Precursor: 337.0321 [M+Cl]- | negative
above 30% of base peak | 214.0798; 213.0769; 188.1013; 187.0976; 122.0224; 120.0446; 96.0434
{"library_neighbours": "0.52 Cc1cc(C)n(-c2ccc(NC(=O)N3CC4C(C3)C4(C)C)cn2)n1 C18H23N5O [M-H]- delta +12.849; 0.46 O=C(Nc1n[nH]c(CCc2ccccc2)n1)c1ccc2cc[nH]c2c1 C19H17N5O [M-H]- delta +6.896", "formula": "C14H11FN4OS", "smiles": "O=C(NCc1cn(-c2ccc(F)cc2)nn1)c1cccs1", "instrument": "Orbitrap ID-X", "collision_energy": "NCE 60%"}
